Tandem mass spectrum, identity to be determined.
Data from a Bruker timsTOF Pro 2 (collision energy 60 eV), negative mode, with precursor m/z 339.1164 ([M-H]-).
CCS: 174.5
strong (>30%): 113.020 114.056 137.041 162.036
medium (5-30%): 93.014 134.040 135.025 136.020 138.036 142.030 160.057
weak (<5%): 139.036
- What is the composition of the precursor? C16H17F2N2O4-
- Which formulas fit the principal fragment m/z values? 162.036 C9H5FNO-, 114.056 C5H8NO2-, 113.020 C6H3F2-
- Formula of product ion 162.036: C9H5FNO-
- Formula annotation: C16H18F2N2O4
- Contained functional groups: carboxylic acid, amide, benzene ring, pyrrolidine, aryl fluoride
- Best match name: 1-[3-(2,4-difluorophenyl)-3-acetamidopropanoyl]pyrrolidine-3-carboxylic acid
- What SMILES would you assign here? CC(=O)NC(CC(=O)N1CCC(C(=O)O)C1)c1ccc(F)cc1F
